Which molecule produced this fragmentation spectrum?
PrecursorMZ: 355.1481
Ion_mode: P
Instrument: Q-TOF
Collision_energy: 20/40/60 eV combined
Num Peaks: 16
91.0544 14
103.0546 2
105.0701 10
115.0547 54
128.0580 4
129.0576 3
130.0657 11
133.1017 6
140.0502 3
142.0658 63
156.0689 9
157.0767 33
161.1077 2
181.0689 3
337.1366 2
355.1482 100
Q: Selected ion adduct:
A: [M+H]+
Q: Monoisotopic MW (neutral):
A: 354.1402
Q: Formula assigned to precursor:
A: C20H23N2O2S+
Q: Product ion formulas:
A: 157.0767 C10H9N2+, 142.0658 C10H8N+, 130.0657 C9H8N+, 115.0547 C9H7+, 91.0544 C7H7+
Q: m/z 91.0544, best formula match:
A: C7H7+
Q: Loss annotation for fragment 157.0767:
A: C10H14O2S
Q: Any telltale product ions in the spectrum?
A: 91.0544 = benzyl/tropylium
Q: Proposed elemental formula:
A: C20H22N2O2S
Q: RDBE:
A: 11
Q: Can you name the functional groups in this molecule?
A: sulfonamide, benzene ring, pyridine
Q: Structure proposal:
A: N(Cc1nccc2ccccc12)S(=O)(=O)c1ccc(C(C)CC)cc1
Q: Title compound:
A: 4-(butan-2-yl)-N-[(isoquinolin-1-yl)methyl]benzene-1-sulfonamide
